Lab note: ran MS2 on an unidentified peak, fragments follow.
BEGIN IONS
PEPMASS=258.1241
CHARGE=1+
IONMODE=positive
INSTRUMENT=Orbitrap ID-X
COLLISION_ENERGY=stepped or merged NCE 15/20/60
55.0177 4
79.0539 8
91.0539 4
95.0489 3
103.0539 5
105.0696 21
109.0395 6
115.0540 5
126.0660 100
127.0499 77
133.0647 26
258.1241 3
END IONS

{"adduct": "[M+H]+", "neutral_mass": "257.1164", "precursor_ion": "C14H16N3O2+", "fragments": "133.0647 C9H9O+; 126.0660 C5H8N3O+; 115.0540 C9H7+; 109.0395 C5H5N2O+; 105.0696 C8H9+; 103.0539 C8H7+; 91.0539 C7H7+; 79.0539 C6H7+", "diagnostic_ions": "91.0539 = benzyl/tropylium", "formula": "C14H15N3O2", "rdbe": "9", "groups": "amide, alcohol, benzene ring, imidazole", "smiles": "Cn1cnc(C(=O)NC2c3ccccc3CC2O)c1"}
